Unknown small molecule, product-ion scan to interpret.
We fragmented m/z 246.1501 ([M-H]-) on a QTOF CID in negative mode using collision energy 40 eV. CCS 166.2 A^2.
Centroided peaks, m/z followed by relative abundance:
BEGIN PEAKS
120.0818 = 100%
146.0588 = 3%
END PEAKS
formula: C15H21NO2
name: N-(3,4-dimethylphenyl)-2-methyloxane-4-carboxamide
smiles: Cc1ccc(NC(=O)C2CCOC(C)C2)cc1C
